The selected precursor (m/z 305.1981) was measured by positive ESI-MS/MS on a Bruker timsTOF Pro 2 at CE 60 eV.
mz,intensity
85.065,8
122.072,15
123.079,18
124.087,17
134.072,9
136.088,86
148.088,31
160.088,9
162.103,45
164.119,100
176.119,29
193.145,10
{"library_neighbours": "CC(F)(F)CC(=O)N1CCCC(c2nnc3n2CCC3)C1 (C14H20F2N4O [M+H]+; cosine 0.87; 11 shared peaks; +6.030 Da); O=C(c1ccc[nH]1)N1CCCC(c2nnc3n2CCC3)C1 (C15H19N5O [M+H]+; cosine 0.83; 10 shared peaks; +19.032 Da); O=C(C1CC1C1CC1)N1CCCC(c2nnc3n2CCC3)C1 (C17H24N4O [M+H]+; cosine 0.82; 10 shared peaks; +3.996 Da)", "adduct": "[M+H]+", "neutral_mass": "304.1899", "candidate_formulas": "C14H29N2O3P (-2.5 ppm), C16H24N4O2 (+3.0 ppm), C9H21FN10O (+8.0 ppm); 13 CHNOPSFCl formulas within 10 ppm", "formula": "C16H24N4O2", "smiles": "C1CC1C(OC)C(=O)N1CCCC(c2nnc3n2CCC3)C1"}
